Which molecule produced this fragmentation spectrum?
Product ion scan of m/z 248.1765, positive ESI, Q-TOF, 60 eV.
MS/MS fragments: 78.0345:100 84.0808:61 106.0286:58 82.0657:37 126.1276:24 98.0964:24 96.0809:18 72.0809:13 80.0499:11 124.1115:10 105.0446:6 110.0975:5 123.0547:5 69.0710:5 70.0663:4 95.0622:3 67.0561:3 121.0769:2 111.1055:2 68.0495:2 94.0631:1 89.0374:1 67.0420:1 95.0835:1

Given [M+H]+, one obtains M = 248.1765 - 1.0073 = 247.1692 Da.
Considering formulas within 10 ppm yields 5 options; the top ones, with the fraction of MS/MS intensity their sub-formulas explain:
C11H22FN3O2 -1.5 ppm, 78%
C14H21N3O +3.1 ppm, 98%
C12H26NO2P -3.6 ppm, 53%
C7H18FN9 +9.3 ppm, 46%
Looks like C14H21N3O is the answer: fragments fit, +3.1 ppm, RDBE 6.
Explaining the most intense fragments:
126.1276 C8H16N+, loss of C6H6N2O
106.0286 C6H4NO+, loss of C8H18N2
84.0808 C5H10N+, loss of C9H12N2O; tetrahydropyridinium (piperidine type)
82.0657 C5H8N+, loss of C9H14N2O
78.0345 C5H4N+, loss of C9H18N2O
On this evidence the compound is N-(1-propylpiperidin-4-yl)pyridine-4-carboxamide (C14H21N3O), SMILES CCCN1CCC(NC(=O)c2ccncc2)CC1.
